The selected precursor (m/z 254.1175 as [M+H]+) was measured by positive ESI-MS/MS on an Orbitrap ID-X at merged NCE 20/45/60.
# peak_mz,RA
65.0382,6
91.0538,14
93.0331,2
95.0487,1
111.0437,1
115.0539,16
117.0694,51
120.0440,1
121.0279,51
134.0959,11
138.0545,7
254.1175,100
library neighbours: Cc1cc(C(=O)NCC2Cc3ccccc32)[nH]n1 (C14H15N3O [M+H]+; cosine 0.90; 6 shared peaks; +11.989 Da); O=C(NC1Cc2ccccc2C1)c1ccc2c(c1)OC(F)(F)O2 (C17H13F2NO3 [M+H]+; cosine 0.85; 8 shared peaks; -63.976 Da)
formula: C16H15NO2
fragments: 138.0545 C7H8NO2+, 134.0959 C9H12N+, 121.0279 C7H5O2+, 117.0694 C9H9+, 115.0539 C9H7+, 91.0538 C7H7+, 65.0382 C5H5+
smiles: Oc1ccccc1C1=NC(Cc2ccccc2)CO1
